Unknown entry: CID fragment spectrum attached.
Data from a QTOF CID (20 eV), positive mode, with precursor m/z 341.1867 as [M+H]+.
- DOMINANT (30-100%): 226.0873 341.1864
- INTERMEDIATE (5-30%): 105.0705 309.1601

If [M+H]+ is correct, the neutral compound is 341.1867 - 1.0073 = 340.1794 Da.
41 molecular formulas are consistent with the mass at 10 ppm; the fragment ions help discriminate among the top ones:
C13H24N8OS +0.1 ppm, 100%
C20H24N2O3 +2.1 ppm, 100%
C15H25ClN6O +4.7 ppm, 100%
C13H21FN8O2 +6.7 ppm, 100%
Candidate C20H24N2O3 preferred (+2.1 ppm, RDBE 10); candidates such as C13H24N8OS achieve the same coverage only with more heteroatom kinds.
Product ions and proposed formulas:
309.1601 C19H21N2O2+, loss of methanol (CH4O)
226.0873 C14H12NO2+, loss of C6H13NO
105.0705 C8H9+, loss of C12H16N2O3
Rough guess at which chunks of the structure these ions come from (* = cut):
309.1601 *C1CCN(C(=O)c2cccn(Cc3cccc(C)c3)c2=O)CC1
226.0873 *C(=O)c1cccn(Cc2cccc(C)c2)c1=O
105.0705 *Cc1cccc(C)c1
Record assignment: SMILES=COC1CCN(C(=O)c2cccn(Cc3cccc(C)c3)c2=O)CC1; formula=C20H24N2O3
